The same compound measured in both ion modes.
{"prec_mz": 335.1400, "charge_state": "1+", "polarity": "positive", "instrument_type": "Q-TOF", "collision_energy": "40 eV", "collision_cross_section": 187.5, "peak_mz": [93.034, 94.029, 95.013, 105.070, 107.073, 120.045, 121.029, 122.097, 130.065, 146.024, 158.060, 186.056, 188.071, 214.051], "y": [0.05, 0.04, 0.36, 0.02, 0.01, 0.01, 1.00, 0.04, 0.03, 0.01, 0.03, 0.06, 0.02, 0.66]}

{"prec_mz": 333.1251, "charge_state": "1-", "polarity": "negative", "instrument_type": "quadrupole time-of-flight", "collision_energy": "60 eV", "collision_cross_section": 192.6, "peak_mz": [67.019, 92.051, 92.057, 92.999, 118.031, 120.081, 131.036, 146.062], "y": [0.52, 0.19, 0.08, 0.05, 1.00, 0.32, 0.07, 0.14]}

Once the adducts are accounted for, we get 334.1327 from 335.1400 as [M+H]+; 334.1324 from 333.1251 as [M-H]-.
Anyone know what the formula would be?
C20H18N2O3
Main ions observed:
from the [M+H]+ precursor, 214.051 C12H8NO3+, 186.056 C11H8NO2+, 122.097 C8H12N+, 95.013 C5H3O2+, 94.029 C5H4NO+
2D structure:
Cc1ccc(C)c(NC(=O)c2ccc(NC(=O)c3ccco3)cc2)c1
